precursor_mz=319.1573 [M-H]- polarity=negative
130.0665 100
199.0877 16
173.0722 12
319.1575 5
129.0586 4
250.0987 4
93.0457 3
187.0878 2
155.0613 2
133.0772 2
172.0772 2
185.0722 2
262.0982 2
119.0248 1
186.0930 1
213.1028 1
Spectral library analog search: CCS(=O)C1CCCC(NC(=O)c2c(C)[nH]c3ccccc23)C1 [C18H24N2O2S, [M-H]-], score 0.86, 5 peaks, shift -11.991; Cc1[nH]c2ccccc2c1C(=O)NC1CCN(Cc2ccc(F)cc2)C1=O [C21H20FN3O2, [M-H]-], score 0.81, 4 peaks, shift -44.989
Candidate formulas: C19H20N4O (+2.7 ppm), C13H22F2N4O3 (-4.4 ppm), C15H26ClFN2O2 (-6.6 ppm); 29 CHNOPSFCl formulas within 10 ppm
Formula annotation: C19H20N4O
Annotated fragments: 199.0877 C12H11N2O-; 173.0722 C10H9N2O-; 130.0665 C9H8N-; 129.0586 C9H7N-; 93.0457 C5H5N2-
Inferred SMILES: c1nnccc1C1CCN(C(=O)c2cc3ccc(C)cc3[nH]2)CC1
Exam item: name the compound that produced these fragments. 6-methyl-2-[4-(pyridazin-4-yl)piperidine-1-carbonyl]-1H-indole
Instrument: Bruker timsTOF Pro 2
CE: 40 eV
CCS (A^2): 186.9
